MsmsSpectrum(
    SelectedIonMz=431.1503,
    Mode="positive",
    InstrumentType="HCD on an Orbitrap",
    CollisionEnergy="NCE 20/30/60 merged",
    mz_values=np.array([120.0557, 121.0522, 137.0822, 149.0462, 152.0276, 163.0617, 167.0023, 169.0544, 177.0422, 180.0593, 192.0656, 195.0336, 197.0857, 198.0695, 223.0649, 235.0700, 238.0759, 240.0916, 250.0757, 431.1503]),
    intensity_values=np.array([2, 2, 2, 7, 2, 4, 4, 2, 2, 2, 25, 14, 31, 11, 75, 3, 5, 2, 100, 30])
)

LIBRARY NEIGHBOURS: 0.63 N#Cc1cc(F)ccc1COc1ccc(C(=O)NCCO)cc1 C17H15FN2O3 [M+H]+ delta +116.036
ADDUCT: [M+H]+
FORMULA: C19H22N6O4S
FRAGMENTS: 250.0757 C10H12N5OS+, 192.0656 C10H10NO3+, 149.0462 C6H5N4O+
SMILES: COc1ccc(NC(=O)Cn2nc3nc(N4CCSCC4)ccn3c2=O)cc1OC
NAME: N-(3,4-DIMETHOXYPHENYL)-2-[3-OXO-7-(THIOMORPHOLIN-4-YL)-2H,3H-[1,2,4]TRIAZOLO[4,3-A]PYRIMIDIN-2-YL]ACETAMIDE
